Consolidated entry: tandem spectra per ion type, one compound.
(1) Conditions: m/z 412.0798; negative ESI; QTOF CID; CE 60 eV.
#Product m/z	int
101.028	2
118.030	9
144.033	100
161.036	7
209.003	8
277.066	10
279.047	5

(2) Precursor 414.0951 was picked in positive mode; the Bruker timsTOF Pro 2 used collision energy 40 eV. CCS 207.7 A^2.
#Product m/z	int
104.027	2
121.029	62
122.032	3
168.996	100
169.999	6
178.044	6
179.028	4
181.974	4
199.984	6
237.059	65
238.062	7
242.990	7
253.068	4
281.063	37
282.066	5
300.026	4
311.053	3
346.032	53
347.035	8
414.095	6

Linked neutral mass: 413.0871 from 412.0798 as [M-H]-; 413.0878 from 414.0951 as [M+H]+
formula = C20H19N3O3S2
fragments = from the [M+H]+ precursor, 346.032 C15H12N3O3S2+, 300.026 C14H10N3OS2+, 237.059 C12H13O3S+, 178.044 C8H8N3S+, 168.996 C7H5O3S+
name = 4-(cyclopentanesulfonyl)-N-(3-phenyl-1,2,4-thiadiazol-5-yl)benzamide
smiles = O=C(Nc1nc(-c2ccccc2)ns1)c1ccc(S(=O)(=O)C2CCCC2)cc1
